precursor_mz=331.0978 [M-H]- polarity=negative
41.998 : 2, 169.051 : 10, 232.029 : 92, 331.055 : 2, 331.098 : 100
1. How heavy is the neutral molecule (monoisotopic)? 332.1042
2. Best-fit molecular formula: C13H20N2O6S
3. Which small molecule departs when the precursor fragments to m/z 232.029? C5H9NO
4. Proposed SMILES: CCCCNC(=O)NS(=O)(=O)c1ccc(C(=O)OC(C)C)o1
5. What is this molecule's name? isopropyl 5-({[(butylamino)carbonyl]amino}sulfonyl)-2-furoate
6. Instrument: Orbitrap ID-X
7. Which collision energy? NCE 20%
